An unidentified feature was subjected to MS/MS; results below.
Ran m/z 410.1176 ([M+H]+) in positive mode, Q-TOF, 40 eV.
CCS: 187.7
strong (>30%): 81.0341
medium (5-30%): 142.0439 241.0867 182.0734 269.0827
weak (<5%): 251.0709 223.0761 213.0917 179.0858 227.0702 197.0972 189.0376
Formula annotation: C21H19N3O4S. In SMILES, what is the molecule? Cc1c(O)ccc2c(CSc3nnc(C4CC4)n3Cc3ccco3)cc(=O)oc12.
